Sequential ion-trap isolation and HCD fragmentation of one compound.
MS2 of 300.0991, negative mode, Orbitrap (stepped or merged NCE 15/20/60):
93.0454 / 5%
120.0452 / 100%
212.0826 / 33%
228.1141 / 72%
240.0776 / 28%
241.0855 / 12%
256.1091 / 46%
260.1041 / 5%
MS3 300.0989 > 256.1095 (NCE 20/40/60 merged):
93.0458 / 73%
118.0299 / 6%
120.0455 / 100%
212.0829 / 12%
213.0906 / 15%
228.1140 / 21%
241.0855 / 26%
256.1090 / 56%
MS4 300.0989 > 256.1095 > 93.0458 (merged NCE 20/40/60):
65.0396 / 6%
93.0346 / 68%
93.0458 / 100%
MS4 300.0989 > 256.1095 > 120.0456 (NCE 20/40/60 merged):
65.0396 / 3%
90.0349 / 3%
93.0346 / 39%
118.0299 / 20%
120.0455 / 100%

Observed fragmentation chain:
C15H14N3O4- -(CO2)-> C14H14N3O2- -(C9H9NO2)-> C5H5N2-
C15H14N3O4- -(CO2)-> C14H14N3O2- -(C7H8N2O)-> C7H6NO-
{"adduct": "[M-H]-", "formula": "C15H15N3O4", "smiles": "COc1ccc(C(NC(=O)c2cc(C)ncn2)C(=O)O)cc1"}
